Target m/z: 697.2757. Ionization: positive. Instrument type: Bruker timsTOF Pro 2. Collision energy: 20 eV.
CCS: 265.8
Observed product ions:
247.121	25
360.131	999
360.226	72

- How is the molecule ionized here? [2M+Na]+
- State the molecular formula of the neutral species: C19H19N3O3
- Substructure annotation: amide, methoxy, benzene ring, imidazole
- Resolved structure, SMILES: COc1ccc(OCC(=O)Nc2cccc(-c3nccn3C)c2)cc1
